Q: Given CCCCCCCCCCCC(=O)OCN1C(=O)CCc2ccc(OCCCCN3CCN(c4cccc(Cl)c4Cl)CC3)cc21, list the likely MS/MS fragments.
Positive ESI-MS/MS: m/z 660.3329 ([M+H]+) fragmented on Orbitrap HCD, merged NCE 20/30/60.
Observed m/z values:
#1 peak 460.155 36 [C24H28Cl2N3O2+]
#2 peak 283.077 71 [C14H17Cl2N2+]
#3 peak 254.038 5
#4 peak 232.133 22 [C14H18NO2+]
#5 peak 228.022 100
#6 peak 227.014 5 [C10H9Cl2N2+]
#7 peak 212.998 7 [C9H7Cl2N2+]
#8 peak 200.003 12 [C9H8Cl2N+]
#9 peak 193.053 9 [C10H10ClN2+]
#10 peak 190.086 21 [C11H12NO2+]
#11 peak 178.086 22 [C10H12NO2+]
#12 peak 171.972 18 [C7H4Cl2N+]
#13 peak 162.091 4 [C10H12NO+]
#14 peak 110.096 18 [C7H12N+]
#15 peak 98.096 8 [C6H12N+]
#16 peak 82.065 5 [C5H8N+]
